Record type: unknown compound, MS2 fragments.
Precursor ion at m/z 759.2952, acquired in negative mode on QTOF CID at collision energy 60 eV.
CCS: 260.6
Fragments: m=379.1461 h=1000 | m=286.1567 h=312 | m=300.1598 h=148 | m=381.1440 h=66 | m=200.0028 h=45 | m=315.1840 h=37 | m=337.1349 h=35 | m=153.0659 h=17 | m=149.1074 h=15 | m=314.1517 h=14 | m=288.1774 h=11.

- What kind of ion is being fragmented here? [2M-H]-
- Predicted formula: C17H24N4O4S
- In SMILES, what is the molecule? CNS(=O)(=O)c1cc(C(=O)N2CCC(Cc3nccn3C)CC2)c(C)o1
- Compound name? N,5-dimethyl-4-{4-[(1-methyl-1H-imidazol-2-yl)methyl]piperidine-1-carbonyl}furan-2-sulfonamide
